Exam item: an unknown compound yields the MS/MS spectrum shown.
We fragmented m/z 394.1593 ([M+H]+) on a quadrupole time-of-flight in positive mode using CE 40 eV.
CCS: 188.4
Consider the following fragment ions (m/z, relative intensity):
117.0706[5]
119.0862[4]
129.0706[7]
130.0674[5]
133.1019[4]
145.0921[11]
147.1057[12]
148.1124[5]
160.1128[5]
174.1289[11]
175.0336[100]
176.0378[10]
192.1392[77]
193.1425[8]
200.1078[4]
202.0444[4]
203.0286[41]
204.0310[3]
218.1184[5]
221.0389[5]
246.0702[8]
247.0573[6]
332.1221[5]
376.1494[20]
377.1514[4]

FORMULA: C22H23N3O2S
GROUPS: amide; benzene ring; pyridine; morpholine; thiazole
SMILES: CCc1ccc(C2CN(C(=O)Cc3csc(-c4cccnc4)n3)CCO2)cc1
